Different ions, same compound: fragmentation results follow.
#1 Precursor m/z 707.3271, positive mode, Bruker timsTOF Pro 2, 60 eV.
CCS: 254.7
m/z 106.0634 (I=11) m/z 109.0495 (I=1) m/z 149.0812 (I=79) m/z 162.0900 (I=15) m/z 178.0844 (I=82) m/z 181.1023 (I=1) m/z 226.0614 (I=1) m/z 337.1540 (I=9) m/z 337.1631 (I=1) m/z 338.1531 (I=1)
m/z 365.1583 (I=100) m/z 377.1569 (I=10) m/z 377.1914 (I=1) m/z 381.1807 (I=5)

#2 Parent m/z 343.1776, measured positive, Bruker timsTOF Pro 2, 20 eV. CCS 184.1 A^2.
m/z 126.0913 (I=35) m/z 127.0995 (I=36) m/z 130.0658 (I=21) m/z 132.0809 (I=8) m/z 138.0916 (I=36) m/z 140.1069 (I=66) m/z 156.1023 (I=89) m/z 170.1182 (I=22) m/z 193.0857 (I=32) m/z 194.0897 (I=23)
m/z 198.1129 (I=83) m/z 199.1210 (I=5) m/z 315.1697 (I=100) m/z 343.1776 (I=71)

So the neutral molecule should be 342.1689 from 707.3271 as [2M+Na]+, 342.1703 from 343.1776 as [M+H]+.
Q: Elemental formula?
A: C18H22N4O3
Q: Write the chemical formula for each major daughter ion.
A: from the [M+H]+ precursor, 198.1129 C10H16NO3+; 156.1023 C8H14NO2+; 140.1069 C8H14NO+; 138.0916 C8H12NO+; 126.0913 C7H12NO+
Q: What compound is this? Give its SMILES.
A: O=C(O)CCC1CCCCN1C(=O)Cn1cc(-c2ccccc2)nn1
Q: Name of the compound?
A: 3-{1-[2-(4-phenyl-1H-1,2,3-triazol-1-yl)acetyl]piperidin-2-yl}propanoic acid
